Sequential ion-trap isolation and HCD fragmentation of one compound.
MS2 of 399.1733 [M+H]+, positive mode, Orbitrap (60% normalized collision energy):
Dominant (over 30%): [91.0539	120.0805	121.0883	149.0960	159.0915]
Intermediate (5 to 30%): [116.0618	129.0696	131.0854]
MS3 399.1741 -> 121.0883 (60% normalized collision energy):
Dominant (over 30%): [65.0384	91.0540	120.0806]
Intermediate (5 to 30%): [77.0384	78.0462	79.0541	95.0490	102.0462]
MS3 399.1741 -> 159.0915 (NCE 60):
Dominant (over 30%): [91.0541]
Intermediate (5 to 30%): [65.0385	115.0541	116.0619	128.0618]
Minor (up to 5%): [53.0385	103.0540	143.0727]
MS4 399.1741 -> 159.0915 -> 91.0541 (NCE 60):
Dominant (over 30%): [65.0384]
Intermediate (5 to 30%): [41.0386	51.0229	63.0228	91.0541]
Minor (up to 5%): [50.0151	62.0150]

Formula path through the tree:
C22H27N2O3S+ -(C14H16NO3S)-> C8H11N+
C22H27N2O3S+ -(C12H16O3S)-> C10H11N2+ -(C3H4N2)-> C7H7+
FORMULA: C22H26N2O3S
SMILES: N1(c2ccc(C)cc2)CC(CNS(=O)(=O)c2ccc3c(c2)CCCC3)CC1=O
